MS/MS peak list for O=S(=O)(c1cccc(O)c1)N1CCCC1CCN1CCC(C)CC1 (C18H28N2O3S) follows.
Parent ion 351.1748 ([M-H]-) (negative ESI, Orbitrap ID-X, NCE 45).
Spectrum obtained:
M/Z: 41.003 63.962 64.970 79.957 82.006 92.026 93.034 95.013 108.021 109.029 155.988 156.996 351.173
INTENSITY: 2 3 8 3 10 100 2 13 34 16 80 4 66
